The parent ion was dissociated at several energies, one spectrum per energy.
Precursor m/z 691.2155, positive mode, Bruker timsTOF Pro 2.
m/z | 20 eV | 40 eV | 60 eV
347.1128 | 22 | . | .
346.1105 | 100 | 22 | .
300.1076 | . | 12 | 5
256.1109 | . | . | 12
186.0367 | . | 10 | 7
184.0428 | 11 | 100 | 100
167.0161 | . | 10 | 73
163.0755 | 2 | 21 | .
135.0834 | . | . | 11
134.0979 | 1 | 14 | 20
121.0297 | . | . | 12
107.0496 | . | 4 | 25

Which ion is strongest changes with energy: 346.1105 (C18H20NO4S+) at the low end, 184.0428 (C8H10NO2S+) at the high end.
- Precursor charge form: [2M+H]+
- Elemental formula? C18H19NO4S
- Canonical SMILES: CCC(NC(=O)c1ccc(S(C)=O)cc1)(C(=O)O)c1ccccc1
- Compound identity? 2-[(4-methanesulfinylphenyl)formamido]-2-phenylbutanoic acid
